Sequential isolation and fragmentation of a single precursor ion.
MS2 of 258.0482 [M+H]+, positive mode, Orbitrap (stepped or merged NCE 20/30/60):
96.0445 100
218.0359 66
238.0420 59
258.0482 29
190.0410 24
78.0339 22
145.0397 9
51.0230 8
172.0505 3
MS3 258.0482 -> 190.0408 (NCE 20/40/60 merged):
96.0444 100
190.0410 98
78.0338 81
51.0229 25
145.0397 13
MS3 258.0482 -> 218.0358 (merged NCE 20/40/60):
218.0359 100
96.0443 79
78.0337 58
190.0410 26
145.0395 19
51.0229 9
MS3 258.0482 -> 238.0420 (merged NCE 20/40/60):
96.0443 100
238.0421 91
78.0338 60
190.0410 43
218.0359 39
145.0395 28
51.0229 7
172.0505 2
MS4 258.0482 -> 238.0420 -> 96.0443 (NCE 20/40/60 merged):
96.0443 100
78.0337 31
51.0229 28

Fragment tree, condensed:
C10H7F3N3O2+ -(CH2F2O)-> C9H5FN3O+
C10H7F3N3O2+ -(F2H2)-> C10H5FN3O2+
C10H7F3N3O2+ -(FH)-> C10H6F2N3O2+
{"formula": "C10H6F3N3O2", "smiles": "O=C(O)c1cnn(-c2ccccn2)c1C(F)(F)F"}
